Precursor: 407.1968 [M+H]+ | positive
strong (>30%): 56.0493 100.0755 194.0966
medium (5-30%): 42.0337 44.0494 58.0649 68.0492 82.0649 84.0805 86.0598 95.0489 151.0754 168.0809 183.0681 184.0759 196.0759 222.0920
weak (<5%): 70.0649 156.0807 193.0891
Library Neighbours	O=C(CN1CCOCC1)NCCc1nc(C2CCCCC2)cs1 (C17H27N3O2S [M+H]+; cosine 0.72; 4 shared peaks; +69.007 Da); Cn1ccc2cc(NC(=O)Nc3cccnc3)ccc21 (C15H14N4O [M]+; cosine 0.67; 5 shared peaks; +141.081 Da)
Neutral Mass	406.1893
Formula	C24H26N2O4
Fragments	194.0966 C14H12N+; 100.0755 C5H10NO+; 56.0493 C3H6N+
Class	Carbazoles
Smiles	COc1ccccc1OCCNCC(O)COc1cccc2[nH]c3ccccc3c12
Name	carvedilol
Instrument	Orbitrap ID-X
Collision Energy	60% (normalized)
